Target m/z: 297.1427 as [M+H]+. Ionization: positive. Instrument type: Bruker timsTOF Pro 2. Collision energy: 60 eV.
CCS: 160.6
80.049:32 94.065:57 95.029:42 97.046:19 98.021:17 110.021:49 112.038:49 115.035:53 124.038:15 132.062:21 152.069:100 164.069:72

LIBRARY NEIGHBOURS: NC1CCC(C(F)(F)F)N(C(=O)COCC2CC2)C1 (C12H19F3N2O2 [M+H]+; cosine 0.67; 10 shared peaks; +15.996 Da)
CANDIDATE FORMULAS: C12H19F3N2O3 (+2.2 ppm), C14H20N2O5 (-6.1 ppm), C10H16F4N6 (-6.2 ppm), C20H18F2 (-7.5 ppm); 27 CHNOPSFCl formulas within 10 ppm
FORMULA: C12H19F3N2O3
SMILES: CCOCC(=O)N1CC(NC(C)=O)CCC1C(F)(F)F
